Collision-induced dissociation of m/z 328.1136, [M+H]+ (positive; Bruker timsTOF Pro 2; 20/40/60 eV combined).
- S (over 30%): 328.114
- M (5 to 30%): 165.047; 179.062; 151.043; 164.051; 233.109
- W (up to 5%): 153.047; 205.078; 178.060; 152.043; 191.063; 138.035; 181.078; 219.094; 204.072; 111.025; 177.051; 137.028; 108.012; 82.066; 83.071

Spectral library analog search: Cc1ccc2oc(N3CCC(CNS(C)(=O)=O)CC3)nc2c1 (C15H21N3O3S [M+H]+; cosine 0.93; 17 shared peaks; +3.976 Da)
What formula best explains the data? C14H18FN3O3S
What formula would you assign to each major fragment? 233.109 C13H14FN2O+; 205.078 C11H10FN2O+; 179.062 C9H8FN2O+; 164.051 C9H7FNO+; 153.047 C7H6FN2O+; 138.035 C7H5FNO+
Name: N-{[1-(5-fluoro-1,3-benzoxazol-2-yl)piperidin-4-yl]methyl}methanesulfonamide
Candidate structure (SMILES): CS(=O)(=O)NCC1CCN(c2nc3cc(F)ccc3o2)CC1
